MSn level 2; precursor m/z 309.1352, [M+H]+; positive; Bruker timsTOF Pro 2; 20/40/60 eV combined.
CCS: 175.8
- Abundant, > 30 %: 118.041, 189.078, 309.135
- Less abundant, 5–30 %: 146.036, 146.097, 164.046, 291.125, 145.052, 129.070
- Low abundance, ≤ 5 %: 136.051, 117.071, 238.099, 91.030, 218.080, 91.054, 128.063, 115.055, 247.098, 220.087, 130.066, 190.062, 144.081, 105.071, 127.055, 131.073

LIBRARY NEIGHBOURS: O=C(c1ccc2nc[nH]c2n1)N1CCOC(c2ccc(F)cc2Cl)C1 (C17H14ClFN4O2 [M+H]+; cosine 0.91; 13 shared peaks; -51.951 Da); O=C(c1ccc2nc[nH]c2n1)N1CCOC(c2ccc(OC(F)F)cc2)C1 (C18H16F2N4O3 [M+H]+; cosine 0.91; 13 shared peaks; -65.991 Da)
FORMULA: C17H16N4O2
PRECURSOR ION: C17H17N4O2+
FRAGMENTS: 291.125 C17H15N4O+, 189.078 C9H9N4O+, 146.097 C10H12N+, 146.036 C7H4N3O+, 118.041 C6H4N3+
NEUTRAL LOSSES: H2O (water) to 291.125
DIAGNOSTIC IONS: 91.054 = benzyl/tropylium
RDBE: 12
GROUPS: amide; benzene ring; pyridine; morpholine; imidazole
SMILES: O=C(c1ccc2nc[nH]c2n1)N1CCOC(c2ccccc2)C1
